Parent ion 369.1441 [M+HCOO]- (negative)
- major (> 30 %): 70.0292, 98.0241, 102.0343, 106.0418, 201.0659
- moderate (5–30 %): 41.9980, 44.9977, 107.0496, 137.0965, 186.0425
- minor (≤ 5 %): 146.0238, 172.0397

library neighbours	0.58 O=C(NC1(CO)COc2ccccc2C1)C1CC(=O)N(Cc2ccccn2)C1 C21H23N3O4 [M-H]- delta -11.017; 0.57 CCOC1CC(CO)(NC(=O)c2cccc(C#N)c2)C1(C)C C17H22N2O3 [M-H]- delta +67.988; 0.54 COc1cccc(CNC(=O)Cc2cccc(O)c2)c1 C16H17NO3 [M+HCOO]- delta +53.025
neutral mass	324.1474
formula	C19H20N2O3
precursor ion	C20H21N2O5-
fragments	201.0659 C11H9N2O2-, 137.0965 C9H13O-, 107.0496 C7H7O-, 106.0418 C7H6O-, 102.0343 C7H4N-, 98.0241 C4H4NO2-, 70.0292 C3H4NO-, 41.9980 CNO-
smiles	COc1ccc(CC(C)(O)CNC(=O)c2cccc(C#N)c2)cc1
instrument	Orbitrap ID-X
collision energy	60% (normalized)
